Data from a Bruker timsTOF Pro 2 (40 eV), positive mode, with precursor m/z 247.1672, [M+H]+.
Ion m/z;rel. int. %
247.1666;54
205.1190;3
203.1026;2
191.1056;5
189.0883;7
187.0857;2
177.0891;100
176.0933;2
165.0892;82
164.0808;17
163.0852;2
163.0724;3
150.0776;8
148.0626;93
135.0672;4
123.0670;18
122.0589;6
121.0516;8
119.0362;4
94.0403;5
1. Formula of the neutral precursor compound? C12H18N6
2. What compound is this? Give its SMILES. CC1CCCCN1c1nc(N)nc2c1cnn2C
